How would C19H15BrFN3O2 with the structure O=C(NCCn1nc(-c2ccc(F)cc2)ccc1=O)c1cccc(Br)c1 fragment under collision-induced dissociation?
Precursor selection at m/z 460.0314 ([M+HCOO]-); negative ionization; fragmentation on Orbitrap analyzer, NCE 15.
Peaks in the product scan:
|idx|Product m/z|INTENSITY|Ion|
|---|---|---|---|
|1|44.998|100||
|2|189.047|84|C10H6FN2O-|
|3|197.956|10|C7H5BrNO-|
|4|414.026|98|C19H14BrFN3O2-|
